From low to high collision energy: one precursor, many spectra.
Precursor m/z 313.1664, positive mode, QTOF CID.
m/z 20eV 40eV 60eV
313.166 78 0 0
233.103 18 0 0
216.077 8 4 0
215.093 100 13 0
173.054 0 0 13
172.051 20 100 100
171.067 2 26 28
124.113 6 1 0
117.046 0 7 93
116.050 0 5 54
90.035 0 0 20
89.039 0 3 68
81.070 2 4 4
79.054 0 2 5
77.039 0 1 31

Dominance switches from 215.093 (C11H11N4O+) to 172.051 (C9H6N3O+) across the collision energy range.
1. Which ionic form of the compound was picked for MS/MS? [M+H]+
2. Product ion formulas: 233.103 C11H13N4O2+; 215.093 C11H11N4O+; 172.051 C9H6N3O+; 171.067 C9H7N4+; 77.039 C6H5+
3. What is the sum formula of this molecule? C17H20N4O2
4. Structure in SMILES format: O=C(c1cnn(-c2ccccc2)n1)N1CCOC2CCCCC21
